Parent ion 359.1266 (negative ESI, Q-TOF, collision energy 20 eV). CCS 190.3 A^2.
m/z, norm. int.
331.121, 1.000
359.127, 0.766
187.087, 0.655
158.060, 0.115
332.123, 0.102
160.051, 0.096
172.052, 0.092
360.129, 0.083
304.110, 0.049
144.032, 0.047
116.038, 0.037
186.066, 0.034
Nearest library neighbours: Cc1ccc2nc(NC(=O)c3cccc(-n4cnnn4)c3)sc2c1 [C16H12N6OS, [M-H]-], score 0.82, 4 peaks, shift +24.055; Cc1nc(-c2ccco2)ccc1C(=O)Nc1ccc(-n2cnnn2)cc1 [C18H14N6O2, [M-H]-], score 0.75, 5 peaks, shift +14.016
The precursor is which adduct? [M-H]-
What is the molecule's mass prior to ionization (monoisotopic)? 360.1335
Which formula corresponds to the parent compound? C19H16N6O2
Structure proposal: O=C(c1ccc(-n2cnnn2)cc1)N1CCC2(C1)C(=O)Nc1ccccc12
